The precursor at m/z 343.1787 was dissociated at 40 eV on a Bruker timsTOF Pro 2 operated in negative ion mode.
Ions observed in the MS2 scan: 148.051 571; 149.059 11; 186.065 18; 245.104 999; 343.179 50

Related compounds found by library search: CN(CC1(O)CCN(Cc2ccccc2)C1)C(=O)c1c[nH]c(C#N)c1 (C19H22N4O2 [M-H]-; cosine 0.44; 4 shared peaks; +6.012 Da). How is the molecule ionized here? [M-H]-. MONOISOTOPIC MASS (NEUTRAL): 344.1848. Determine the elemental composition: C18H24N4O3. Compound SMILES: CC(C)(C)CC(=O)N1CCCC1C(=O)Nc1ccc2[nH]c(=O)[nH]c2c1.
